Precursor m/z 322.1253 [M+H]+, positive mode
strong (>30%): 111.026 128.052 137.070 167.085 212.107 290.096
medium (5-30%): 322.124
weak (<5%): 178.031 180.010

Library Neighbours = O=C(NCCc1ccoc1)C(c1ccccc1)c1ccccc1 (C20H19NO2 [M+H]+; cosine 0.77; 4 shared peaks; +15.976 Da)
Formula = C20H19NOS
Fragments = 212.107 C14H14NO+; 167.085 C13H11+; 128.052 C6H10NS+; 111.026 C6H7S+
Groups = amide, benzene ring, thiophene
Smiles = O=C(Cc1ccc(-c2ccccc2)cc1)NCCc1cccs1
Name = 2-[1,1'-biphenyl]-4-yl-N-[2-(2-thienyl)ethyl]acetamide
Instrument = Orbitrap ID-X
Collision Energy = NCE 20%
